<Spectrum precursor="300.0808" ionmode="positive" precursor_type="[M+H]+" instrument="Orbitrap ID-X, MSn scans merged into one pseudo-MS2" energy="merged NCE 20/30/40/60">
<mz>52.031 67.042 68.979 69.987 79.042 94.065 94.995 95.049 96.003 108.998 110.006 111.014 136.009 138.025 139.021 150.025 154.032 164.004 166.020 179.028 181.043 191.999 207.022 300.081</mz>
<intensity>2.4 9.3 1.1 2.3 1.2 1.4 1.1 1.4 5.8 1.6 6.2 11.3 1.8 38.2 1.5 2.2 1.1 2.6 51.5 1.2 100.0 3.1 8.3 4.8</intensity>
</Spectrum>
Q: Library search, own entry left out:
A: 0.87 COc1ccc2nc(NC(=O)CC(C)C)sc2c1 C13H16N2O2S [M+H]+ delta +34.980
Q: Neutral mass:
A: 299.0728
Q: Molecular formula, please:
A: C15H13N3O2S
Q: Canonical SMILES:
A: COc1ccc2nc(NC(=O)Nc3ccccc3)sc2c1
Q: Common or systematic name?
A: Frentizole
